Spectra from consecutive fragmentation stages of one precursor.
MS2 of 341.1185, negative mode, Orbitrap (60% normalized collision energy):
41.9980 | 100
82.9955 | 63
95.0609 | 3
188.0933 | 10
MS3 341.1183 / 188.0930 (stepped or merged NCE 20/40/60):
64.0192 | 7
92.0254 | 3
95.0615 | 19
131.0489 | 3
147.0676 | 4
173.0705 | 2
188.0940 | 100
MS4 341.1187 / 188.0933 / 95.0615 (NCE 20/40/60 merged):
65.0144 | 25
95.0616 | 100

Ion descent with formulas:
C16H17N6OS-, minus C7H7NOS gives C9H10N5-, minus C4H3N3 gives C5H7N2-
1. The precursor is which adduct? [M-H]-
2. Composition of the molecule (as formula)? C16H18N6OS
3. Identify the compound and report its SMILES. Cc1cc(C)n(-c2ccc(NCCNC(=O)c3cccs3)nn2)n1
